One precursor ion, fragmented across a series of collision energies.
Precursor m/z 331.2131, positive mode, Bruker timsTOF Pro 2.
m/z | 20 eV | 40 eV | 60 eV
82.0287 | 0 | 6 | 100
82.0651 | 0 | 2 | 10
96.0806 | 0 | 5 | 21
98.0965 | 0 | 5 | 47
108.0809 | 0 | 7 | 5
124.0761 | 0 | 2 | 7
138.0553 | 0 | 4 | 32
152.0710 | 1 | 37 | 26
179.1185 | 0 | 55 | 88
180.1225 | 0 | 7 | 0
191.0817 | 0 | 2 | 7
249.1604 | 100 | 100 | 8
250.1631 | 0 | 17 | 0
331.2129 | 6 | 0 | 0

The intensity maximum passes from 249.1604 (C14H21N2O2+) at low energy to 82.0287 (C4H4NO+) at high energy.
{"adduct": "[M+H]+", "formula": "C18H26N4O2", "smiles": "C1(Cn2cc(C)cn2)CCCCN1C(=O)c1c(C)noc1C(C)C"}
